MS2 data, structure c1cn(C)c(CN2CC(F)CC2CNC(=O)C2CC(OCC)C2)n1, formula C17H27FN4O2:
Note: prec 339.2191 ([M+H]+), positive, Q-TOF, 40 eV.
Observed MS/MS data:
94.066, 6% | 95.061, 100% | 99.045, 4% | 114.072, 4% | 131.099, 5% | 228.140, 2% | 257.166, 5%
Ion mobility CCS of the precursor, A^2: 176.9
